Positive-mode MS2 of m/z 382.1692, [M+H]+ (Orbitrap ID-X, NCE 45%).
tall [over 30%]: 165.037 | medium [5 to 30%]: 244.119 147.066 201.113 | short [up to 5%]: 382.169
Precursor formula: C20H24N5OS+. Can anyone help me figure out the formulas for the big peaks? 244.119 C12H14N5O+; 201.113 C11H13N4+; 165.037 C9H9OS+; 147.066 C7H7N4+. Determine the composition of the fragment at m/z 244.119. C12H14N5O+. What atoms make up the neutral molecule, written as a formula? C20H23N5OS. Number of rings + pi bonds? 12. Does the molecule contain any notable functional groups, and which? amide, pyridine, piperidine, thiophene. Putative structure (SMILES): O=C(NC1CCN(c2nnc3ccccn23)CC1)c1cc2c(s1)CCCC2. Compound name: N-(1-{[1,2,4]TRIAZOLO[4,3-A]PYRIDIN-3-YL}PIPERIDIN-4-YL)-4,5,6,7-TETRAHYDRO-1-BENZOTHIOPHENE-2-CARBOXAMIDE.
